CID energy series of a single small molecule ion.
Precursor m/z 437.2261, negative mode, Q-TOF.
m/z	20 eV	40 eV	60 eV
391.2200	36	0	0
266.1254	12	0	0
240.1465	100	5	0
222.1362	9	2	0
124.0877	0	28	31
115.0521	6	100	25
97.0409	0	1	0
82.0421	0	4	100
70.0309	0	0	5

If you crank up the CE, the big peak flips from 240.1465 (C10H18N5O2-) to 82.0421 (C3H4N3-).
Precursor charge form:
[M+HCOO]-
Top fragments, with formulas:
391.2200 C17H27N8O3-; 266.1254 C11H16N5O3-; 240.1465 C10H18N5O2-; 124.0877 C6H10N3-; 115.0521 C4H7N2O2-; 82.0421 C3H4N3-
Which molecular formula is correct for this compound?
C17H28N8O3
Output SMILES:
CC(C)n1nccc1NC(=O)NCC(O)CNC(=O)Nc1ccnn1C(C)C
